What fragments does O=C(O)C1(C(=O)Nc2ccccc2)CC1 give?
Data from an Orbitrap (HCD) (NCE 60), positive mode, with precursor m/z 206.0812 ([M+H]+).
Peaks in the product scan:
**large [> 30 %]** 41.0387 [C3H5+] 43.0180 [C2H3O+] 53.0023 [C3HO+] 92.0497 [C6H6N+] 94.0654 [C6H8N+] 95.0131 [C5H3O2+] 95.0494 115.0546
**medium [5–30 %]** 45.0336 [C2H5O+] 69.0336 [C4H5O+] 120.0449 [C7H6NO+]
